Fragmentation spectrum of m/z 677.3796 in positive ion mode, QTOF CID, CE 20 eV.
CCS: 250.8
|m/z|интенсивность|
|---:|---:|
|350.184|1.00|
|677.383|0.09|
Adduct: [2M+Na]+
Formula: C19H25N3O2
